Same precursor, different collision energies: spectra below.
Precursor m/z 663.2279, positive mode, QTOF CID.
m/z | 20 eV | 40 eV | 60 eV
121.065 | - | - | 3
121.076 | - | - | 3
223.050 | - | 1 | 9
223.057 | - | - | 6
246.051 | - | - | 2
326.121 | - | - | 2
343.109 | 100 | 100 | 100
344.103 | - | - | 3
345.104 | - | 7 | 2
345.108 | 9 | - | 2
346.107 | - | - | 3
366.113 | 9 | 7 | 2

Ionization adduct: [2M+Na]+
Neutral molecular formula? C16H20N2O3S
What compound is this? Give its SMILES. CC12CCC(=O)N1C(C(=O)NC1CCCc3occc31)CS2
